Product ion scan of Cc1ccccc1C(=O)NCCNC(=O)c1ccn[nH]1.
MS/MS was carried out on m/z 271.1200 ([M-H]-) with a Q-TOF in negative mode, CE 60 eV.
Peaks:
67.031 100 C3H3N2-
92.025 15 C4H2N3-
92.029 16
210.078 2
